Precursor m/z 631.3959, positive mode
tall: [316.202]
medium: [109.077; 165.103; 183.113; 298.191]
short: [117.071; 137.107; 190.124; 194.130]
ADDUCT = [2M+H]+
FORMULA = C18H25N3O2
PRECURSOR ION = C36H51N6O4+
FRAGMENTS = 316.202 C18H26N3O2+, 298.191 C18H24N3O+, 109.077 C6H9N2+
SMILES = Cc1n[nH]c(C)c1CC(C)C(=O)NCC(O)Cc1ccccc1
INSTRUMENT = Bruker timsTOF Pro 2
COLLISION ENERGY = 20/40/60 eV combined
CCS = 243.1
